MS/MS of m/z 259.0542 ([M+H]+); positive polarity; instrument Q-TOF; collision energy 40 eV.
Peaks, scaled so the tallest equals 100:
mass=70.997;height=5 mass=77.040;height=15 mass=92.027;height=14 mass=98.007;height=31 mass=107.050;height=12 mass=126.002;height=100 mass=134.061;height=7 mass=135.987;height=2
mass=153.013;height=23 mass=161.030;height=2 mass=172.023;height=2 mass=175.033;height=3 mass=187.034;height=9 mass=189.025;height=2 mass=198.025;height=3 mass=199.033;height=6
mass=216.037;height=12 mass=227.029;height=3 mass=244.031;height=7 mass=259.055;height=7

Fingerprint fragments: 77.040 = phenyl
Assigned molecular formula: C13H10N2O2S
Functional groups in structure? methoxy; benzene ring; thiophene; pyrimidine
Structure, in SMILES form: COc1cccc(Oc2ncnc3ccsc23)c1
